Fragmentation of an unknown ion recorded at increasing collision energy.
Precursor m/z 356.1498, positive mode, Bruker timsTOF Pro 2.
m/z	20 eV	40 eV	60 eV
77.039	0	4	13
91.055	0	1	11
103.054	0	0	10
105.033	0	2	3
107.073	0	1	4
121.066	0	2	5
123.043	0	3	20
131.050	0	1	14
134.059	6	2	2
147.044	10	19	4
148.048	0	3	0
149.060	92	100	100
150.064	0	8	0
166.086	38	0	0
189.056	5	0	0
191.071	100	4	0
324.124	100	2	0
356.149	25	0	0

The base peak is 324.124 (C19H18NO4+) when the collision energy is low and 149.060 (C9H9O2+) when it is high.
Precursor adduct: [M+H]+
Major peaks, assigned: 324.124 C19H18NO4+; 191.071 C11H11O3+; 166.086 C9H12NO2+; 149.060 C9H9O2+; 147.044 C9H7O2+; 131.050 C9H7O+; 123.043 C7H7O2+; 91.055 C7H7+
Anyone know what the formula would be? C20H21NO5
Structure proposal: COC(=O)c1ccc(C)c(NC(=O)CCc2ccc3c(c2)OCCO3)c1
